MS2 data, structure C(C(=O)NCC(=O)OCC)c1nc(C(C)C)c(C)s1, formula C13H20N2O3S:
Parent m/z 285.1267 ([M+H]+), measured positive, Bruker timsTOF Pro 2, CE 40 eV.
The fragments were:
m/z 93.071 | 3; 99.027 | 8; 113.043 | 10; 114.050 | 3; 121.089 | 6; 127.058 | 2; 139.046 | 6 = C7H9NS+; 154.069 | 100 = C8H12NS+; 182.064 | 20 = C9H12NOS+.
